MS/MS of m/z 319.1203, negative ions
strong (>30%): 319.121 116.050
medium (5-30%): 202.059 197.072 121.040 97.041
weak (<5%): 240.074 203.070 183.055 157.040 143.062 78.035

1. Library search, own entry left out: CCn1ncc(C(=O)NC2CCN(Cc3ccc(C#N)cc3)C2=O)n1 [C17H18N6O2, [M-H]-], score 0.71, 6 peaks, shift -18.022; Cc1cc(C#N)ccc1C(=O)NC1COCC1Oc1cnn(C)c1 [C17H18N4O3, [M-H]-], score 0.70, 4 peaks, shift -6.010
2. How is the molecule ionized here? [M-H]-
3. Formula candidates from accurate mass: C11H21F4N2O2P (-0.3 ppm), C18H16N4O2 (+0.8 ppm), C14H21FO7 (+1.4 ppm), C14H22ClFN2O3 (-8.5 ppm); 51 CHNOPSFCl formulas within 10 ppm
4. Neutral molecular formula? C18H16N4O2
5. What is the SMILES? N#Cc1ccc(CN2CCC(NC(=O)c3ccncc3)C2=O)cc1
6. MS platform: Bruker timsTOF Pro 2
7. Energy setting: stepped 20/40/60 eV
8. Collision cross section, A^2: 178.6
